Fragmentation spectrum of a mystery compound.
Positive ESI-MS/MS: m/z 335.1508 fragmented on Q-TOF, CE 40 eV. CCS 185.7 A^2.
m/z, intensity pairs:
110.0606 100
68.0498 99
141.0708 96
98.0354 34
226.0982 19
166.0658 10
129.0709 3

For [M+H]+ the neutral molecule weighs 335.1508 - 1.0073 = 334.1435.
Of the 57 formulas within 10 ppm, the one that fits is C19H18N4O2 (+1.6 ppm, RDBE 13).
Main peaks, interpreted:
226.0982 C13H12N3O+, loss of C6H7NO
141.0708 C11H9+, loss of C8H10N4O2
110.0606 C6H8NO+, loss of C13H11N3O
98.0354 C3H4N3O+, loss of C16H15NO
68.0498 C4H6N+, loss of C15H13N3O2
Fragments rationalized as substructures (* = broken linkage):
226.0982 *Nc1nnc(Cc2ccc3ccccc3c2)o1
141.0708 *Cc1ccc2ccccc2c1
110.0606 *Cc1c(C)noc1C
Identified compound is N-[(3,5-dimethyl-1,2-oxazol-4-yl)methyl]-5-[(naphthalen-2-yl)methyl]-1,3,4-oxadiazol-2-amine; C19H18N4O2; Cc1noc(C)c1CNc1nnc(Cc2ccc3ccccc3c2)o1
